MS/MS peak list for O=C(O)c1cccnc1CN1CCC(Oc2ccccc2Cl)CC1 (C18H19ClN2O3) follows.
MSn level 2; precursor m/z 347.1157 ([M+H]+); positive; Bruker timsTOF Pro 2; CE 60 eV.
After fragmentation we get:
strong: [80.050, 82.065, 92.050, 93.058, 96.082, 108.045, 136.040, 163.052]
